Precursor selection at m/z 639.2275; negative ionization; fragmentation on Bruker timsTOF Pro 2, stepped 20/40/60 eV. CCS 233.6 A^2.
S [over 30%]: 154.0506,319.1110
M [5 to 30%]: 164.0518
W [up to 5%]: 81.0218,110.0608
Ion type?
[2M-H]-
What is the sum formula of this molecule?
C16H17FN2O4
Top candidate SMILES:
C1CC(=O)N(CCC(=O)NC2(C(=O)O)CC2)c2ccc(F)cc21
